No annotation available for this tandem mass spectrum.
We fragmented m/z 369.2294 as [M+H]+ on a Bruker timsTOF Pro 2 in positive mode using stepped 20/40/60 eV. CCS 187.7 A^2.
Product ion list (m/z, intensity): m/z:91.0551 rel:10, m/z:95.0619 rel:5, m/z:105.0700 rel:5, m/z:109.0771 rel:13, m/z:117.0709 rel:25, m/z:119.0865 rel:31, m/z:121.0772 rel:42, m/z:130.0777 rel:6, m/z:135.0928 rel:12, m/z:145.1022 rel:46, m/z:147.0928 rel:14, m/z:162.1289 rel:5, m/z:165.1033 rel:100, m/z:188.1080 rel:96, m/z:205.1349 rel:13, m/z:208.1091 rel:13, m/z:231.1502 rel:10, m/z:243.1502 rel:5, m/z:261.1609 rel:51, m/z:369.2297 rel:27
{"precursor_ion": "C21H29N4O2+", "fragments": "261.1609 C15H21N2O2+, 188.1080 C12H14NO+, 165.1033 C9H13N2O+", "formula": "C21H28N4O2", "groups": "urea; benzene ring; pyrazole", "smiles": "Cn1nccc1C1CC(NC(=O)N2CCCc3ccccc3CC2)CCO1"}
